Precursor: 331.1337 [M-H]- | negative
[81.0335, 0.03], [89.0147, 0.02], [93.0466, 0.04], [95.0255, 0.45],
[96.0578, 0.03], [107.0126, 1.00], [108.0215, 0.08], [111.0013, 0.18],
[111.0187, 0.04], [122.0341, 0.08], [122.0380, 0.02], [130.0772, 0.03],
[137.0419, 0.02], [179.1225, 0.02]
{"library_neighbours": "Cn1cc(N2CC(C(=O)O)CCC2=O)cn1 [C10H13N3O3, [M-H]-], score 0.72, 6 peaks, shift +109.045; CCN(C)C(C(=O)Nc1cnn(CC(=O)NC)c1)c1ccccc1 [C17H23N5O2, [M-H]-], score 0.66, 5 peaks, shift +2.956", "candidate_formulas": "C22H20O3 (-0.8 ppm), C17H21ClN4O (+1.8 ppm), C20H17FN4 (-8.3 ppm), C18H24N2S2 (+8.7 ppm); 59 CHNOPSFCl formulas within 10 ppm", "formula": "C17H21ClN4O", "rdbe": "9", "smiles": "N(C(=O)N1CCC(C)(c2ccc(Cl)cc2)CC1)c1cnn(C)c1", "instrument": "Bruker timsTOF Pro 2", "collision_energy": "60 eV", "ccs": "188.3"}
